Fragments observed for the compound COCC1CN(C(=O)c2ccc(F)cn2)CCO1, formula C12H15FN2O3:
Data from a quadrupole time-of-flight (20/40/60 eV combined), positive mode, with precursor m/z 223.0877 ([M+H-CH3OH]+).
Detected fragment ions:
strong (>30%): 96.0244 167.0618
medium (5-30%): 76.0182 123.0356 124.0203 223.0887
weak (<5%): 75.0111 82.0668
CCS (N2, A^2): 140.3
